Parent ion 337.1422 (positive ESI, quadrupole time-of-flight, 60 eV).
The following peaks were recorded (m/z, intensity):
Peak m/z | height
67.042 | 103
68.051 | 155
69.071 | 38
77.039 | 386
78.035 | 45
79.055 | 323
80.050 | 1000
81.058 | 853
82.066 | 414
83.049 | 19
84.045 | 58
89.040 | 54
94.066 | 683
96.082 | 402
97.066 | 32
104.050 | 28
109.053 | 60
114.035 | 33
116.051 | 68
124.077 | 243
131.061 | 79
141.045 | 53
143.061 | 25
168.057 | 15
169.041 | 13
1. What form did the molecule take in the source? [M+H]+
2. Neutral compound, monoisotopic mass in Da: 336.1335
3. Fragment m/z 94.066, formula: C6H8N+
4. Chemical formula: C17H16N6O2
5. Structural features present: benzene ring, pyrimidine
6. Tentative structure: CC(C)c1cnc(Cn2cnc3c(nnn3-c3ccccc3)c2=O)o1
